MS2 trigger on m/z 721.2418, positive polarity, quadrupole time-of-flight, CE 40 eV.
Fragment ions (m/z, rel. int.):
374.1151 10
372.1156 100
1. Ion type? [2M+Na]+
2. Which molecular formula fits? C17H20FN3O2S
